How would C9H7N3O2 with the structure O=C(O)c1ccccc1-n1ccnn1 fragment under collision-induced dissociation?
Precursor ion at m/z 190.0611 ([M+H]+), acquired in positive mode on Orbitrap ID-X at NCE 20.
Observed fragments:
strong (>30%): 190.0612 [C9H8N3O2+]
medium (5-30%): 116.0492 134.0599 144.0443
weak (<5%): 120.0442 146.0713 [C8H8N3+]
